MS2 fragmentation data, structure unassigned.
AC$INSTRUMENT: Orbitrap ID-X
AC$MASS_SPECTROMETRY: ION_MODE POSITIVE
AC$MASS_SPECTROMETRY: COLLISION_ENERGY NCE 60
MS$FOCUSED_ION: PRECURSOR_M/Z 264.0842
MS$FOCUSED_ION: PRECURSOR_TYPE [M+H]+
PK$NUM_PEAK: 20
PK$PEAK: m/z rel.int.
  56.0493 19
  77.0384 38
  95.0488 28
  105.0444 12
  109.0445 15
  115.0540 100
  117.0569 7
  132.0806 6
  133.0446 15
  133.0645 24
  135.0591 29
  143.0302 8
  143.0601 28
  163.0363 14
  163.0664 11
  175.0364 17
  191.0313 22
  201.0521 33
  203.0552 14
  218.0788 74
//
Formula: C11H12F3NO3
Smiles: CC(N)(Cc1ccc(OC(F)(F)F)cc1)C(=O)O
